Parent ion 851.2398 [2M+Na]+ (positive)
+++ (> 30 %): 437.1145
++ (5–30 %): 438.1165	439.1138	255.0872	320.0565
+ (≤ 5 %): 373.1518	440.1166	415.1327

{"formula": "C21H22N2O5S", "smiles": "O=C(OCC(=O)N1CCCC1)c1cccc(S(=O)(=O)N2CCc3ccccc32)c1", "instrument": "Bruker timsTOF Pro 2", "collision_energy": "20/40/60 eV combined", "ccs": "281.6"}
